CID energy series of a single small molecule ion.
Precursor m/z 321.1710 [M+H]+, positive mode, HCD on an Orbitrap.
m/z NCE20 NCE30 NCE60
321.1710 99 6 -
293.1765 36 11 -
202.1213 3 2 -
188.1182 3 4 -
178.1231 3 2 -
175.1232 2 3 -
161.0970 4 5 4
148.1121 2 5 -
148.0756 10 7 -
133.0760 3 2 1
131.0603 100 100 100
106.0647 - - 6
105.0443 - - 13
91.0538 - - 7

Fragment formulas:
293.1765 C18H21N4+; 131.0603 C8H7N2+; 105.0443 C6H5N2+
Top-ranked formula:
C19H20N4O
What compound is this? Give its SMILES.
O=C1CN(Cc2cn3ccccc3n2)CCN1Cc1ccccc1
